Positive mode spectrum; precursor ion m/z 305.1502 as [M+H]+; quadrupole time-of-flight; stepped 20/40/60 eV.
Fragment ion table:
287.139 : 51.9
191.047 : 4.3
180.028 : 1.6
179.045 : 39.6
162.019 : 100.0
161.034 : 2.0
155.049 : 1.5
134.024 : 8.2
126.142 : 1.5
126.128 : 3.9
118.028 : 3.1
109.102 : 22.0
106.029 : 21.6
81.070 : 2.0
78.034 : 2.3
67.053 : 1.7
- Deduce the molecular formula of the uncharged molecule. C16H20N2O4
- Deduced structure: CC1CCC(O)(CNC(=O)c2cccc3oc(=O)[nH]c23)CC1
- Identify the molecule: N-[(1-hydroxy-4-methylcyclohexyl)methyl]-2-oxo-2,3-dihydro-1,3-benzoxazole-4-carboxamide
